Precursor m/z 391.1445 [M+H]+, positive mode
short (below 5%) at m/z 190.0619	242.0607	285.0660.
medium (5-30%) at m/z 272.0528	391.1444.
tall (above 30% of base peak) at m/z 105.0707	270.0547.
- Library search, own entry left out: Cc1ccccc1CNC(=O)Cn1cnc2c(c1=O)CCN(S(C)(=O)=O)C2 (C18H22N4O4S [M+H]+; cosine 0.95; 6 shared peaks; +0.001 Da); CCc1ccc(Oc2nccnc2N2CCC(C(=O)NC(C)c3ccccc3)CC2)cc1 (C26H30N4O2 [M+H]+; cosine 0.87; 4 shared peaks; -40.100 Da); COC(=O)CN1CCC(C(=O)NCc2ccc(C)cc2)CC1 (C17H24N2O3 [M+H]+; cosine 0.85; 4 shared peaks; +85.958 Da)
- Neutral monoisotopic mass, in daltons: 390.1362
- Which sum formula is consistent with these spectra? C18H22N4O4S
- Assign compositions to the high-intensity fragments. 190.0619 C9H8N3O2+, 105.0707 C8H9+
- What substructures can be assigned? amide, sulfonamide, benzene ring, pyrimidine
- Structure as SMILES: Cc1ccc(CNC(=O)Cn2cnc3c(c2=O)CCN(S(C)(=O)=O)C3)cc1
- Which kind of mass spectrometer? Bruker timsTOF Pro 2
- CE: 20 eV
- CCS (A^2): 201.3
